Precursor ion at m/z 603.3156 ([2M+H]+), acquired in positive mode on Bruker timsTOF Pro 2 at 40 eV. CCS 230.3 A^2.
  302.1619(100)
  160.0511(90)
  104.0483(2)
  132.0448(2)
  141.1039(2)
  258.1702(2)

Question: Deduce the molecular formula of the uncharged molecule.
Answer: C15H19N5O2
Question: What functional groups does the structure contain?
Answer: amide, lactam, benzene ring
Question: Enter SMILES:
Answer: CCN1CCCN(C(=O)c2ccc3c(c2)nnn3C)CC1=O
